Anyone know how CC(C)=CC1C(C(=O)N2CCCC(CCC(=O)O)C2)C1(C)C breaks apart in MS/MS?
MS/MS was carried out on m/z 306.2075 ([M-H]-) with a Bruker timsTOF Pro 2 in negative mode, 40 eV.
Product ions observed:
ions = [(306.2083,18),(166.1232,5),(156.1032,100),(149.0987,51),(134.0763,6)]
CCS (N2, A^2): 182.0
